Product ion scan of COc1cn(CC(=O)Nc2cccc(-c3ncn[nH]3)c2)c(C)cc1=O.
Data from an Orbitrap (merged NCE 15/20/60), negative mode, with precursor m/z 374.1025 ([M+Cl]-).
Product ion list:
123.032 5
158.059 12
159.067 13
185.046 13
199.062 25
280.120 4
338.126 100
374.102 4
